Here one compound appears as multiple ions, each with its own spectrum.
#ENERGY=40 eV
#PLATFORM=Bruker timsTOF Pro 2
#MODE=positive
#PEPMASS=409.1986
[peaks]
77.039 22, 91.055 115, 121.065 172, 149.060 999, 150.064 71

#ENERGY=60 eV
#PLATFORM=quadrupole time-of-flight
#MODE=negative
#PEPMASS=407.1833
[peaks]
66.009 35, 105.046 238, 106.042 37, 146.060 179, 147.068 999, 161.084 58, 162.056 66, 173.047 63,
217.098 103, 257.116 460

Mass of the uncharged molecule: 408.1913 from 409.1986 as [M+H]+; 408.1906 from 407.1833 as [M-H]-.
Q: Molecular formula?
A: C21H24N6O3
Q: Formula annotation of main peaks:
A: from the [M+H]+ precursor, 149.060 C9H9O2+, 121.065 C8H9O+, 91.055 C7H7+
Q: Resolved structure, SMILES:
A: COc1cc(C(=O)N2CCN(C(=O)c3nc4nc(C)cc(C)n4n3)CC2)ccc1C
